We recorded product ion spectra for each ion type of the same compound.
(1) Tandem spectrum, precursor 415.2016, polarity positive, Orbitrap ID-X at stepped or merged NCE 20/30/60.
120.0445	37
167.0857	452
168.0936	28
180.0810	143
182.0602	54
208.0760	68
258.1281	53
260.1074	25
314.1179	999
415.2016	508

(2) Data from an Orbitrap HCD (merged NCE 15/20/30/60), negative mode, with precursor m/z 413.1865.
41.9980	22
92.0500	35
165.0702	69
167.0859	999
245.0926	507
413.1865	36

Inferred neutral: 414.1943 from 415.2016 as [M+H]+, 414.1938 from 413.1865 as [M-H]-
Candidate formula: C26H26N2O3. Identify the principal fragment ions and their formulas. from the [M-H]- precursor, 245.0926 C13H13N2O3-; 167.0859 C13H11-; 165.0702 C13H9-; 92.0500 C6H6N-. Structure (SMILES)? O=C(NCC1CCCO1)c1cccc(NC(=O)C(c2ccccc2)c2ccccc2)c1.
